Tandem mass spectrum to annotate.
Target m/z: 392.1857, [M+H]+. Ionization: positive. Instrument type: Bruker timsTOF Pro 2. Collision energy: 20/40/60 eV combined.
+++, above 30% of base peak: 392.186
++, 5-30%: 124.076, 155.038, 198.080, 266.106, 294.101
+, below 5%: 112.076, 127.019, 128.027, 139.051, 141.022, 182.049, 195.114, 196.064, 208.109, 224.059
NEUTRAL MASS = 391.1775
PRECURSOR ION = C19H27ClN5O2+
FORMULA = C19H26ClN5O2
SMILES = CC(C)(C)c1noc(CCCC(=O)N2CCN(c3ccncc3Cl)CC2)n1
